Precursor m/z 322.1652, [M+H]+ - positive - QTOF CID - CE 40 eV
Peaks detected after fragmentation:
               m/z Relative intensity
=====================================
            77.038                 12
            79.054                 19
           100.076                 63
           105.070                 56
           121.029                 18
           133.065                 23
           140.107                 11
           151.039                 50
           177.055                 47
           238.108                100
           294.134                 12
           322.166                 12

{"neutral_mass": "321.1576", "precursor_ion": "C17H24NO5+", "fragments": "238.108 C12H16NO4+, 177.055 C10H9O3+, 151.039 C8H7O3+, 133.065 C9H9O+, 121.029 C7H5O2+, 105.070 C8H9+, 100.076 C5H10NO+, 79.054 C6H7+", "diagnostic_ions": "100.076 = methylene-morpholinium, 77.038 = phenyl", "formula": "C17H23NO5", "rdbe": "7", "groups": "carboxylic acid, alcohol, tertiary amine, benzene ring, morpholine", "smiles": "O=C(O)c1ccc(OCC(O)CN2CCOCC23CCC3)cc1", "name": "4-(2-hydroxy-3-{8-oxa-5-azaspiro[3.5]nonan-5-yl}propoxy)benzoic acid"}
